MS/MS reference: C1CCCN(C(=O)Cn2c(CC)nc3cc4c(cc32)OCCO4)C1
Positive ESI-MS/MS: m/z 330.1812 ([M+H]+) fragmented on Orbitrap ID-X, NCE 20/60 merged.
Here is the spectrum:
Major [over 30%]: 330.1809 | Moderate [5 to 30%]: 84.0805, 98.0962, 217.0974 | Minor [up to 5%]: 55.0540, 56.0493, 245.0924
